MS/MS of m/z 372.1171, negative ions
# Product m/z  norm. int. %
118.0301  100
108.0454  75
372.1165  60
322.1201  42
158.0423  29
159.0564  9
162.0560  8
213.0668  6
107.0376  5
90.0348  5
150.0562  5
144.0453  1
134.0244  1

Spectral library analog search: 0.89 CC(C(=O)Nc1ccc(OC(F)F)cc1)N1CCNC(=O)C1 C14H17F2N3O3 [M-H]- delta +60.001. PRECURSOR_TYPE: [M-H]-. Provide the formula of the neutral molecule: C19H17F2N3O3. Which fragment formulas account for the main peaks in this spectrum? 322.1201 C18H16N3O3-; 159.0564 C9H7N2O-; 158.0423 C7H6F2NO-; 118.0301 C7H4NO-; 108.0454 C6H6NO-. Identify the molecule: N-[2-(difluoromethoxy)phenyl]-4-(3-phenyl-1,2,4-oxadiazol-5-yl)butanamide. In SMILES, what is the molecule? O=C(CCCc1nc(-c2ccccc2)no1)Nc1ccccc1OC(F)F. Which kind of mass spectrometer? Bruker timsTOF Pro 2. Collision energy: 20/40/60 eV combined. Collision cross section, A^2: 193.1.
